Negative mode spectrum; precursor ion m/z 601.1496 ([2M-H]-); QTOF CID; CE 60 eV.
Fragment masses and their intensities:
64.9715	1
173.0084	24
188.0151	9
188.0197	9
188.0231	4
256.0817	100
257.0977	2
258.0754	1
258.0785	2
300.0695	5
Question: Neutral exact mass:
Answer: 301.0784
Question: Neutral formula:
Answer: C13H16FNO4S
Question: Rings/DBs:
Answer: 6
Question: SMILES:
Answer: Cc1cc(S(=O)(=O)N2CCC(C)(C(=O)O)C2)ccc1F
